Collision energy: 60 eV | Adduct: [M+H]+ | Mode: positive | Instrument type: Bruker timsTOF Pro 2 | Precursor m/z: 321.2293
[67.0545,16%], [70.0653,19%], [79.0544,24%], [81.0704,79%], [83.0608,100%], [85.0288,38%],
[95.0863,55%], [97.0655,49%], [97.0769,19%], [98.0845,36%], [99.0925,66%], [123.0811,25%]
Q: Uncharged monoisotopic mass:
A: 320.2212
Q: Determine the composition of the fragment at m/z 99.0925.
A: C5H11N2+
Q: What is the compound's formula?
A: C17H28N4O2
Q: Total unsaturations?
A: 6
Q: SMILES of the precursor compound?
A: CN1CCN(C(=O)CCC2CCCCO2)CC1c1nccn1C
